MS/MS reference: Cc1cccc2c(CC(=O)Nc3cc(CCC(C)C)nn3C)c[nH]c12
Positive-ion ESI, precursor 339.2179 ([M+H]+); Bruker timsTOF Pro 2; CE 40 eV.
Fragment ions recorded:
98.0718 (2), 124.0512 (10), 144.0815 (12), 168.1500 (21), 194.1295 (100)
